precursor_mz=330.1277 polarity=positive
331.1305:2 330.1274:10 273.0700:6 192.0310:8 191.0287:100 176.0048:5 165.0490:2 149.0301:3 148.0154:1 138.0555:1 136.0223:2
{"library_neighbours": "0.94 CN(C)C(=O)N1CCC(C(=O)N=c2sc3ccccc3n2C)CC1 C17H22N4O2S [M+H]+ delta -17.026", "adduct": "[M+H]+", "formula": "C17H19N3O2S", "precursor_ion": "C17H20N3O2S+", "fragments": "273.0700 C14H13N2O2S+; 191.0287 C9H7N2OS+; 176.0048 C8H4N2OS+", "smiles": "Cn1c(=NC(=O)C2(C(=O)NC3CC3)CCC2)sc2ccccc21", "instrument": "Bruker timsTOF Pro 2", "collision_energy": "20/40/60 eV combined", "ccs": "177.6"}
